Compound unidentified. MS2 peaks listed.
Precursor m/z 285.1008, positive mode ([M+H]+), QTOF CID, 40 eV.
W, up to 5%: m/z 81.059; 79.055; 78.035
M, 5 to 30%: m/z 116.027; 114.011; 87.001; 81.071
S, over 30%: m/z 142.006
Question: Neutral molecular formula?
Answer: C13H17ClN2O3
Question: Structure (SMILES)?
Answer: Cn1cc(Cl)cc1C(=O)NC1CCC(C(=O)O)CC1
